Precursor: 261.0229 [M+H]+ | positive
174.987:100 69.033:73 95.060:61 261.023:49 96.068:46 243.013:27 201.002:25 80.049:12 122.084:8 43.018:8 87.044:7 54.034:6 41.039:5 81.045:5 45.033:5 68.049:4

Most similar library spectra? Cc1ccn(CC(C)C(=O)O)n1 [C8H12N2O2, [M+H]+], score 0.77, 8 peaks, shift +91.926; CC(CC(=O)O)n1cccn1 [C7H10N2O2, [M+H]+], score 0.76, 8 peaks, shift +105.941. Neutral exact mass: 260.0160. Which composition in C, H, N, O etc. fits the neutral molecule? C9H13BrN2O2. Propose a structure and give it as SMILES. Cc1nn(C(C)CC(=O)O)c(C)c1Br. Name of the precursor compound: 3-(4-Bromo-3,5-dimethyl-pyrazol-1-yl)-butyric acid. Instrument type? Orbitrap ID-X, MSn scans merged into one pseudo-MS2. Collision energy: stepped or merged NCE 20/30/40/60.
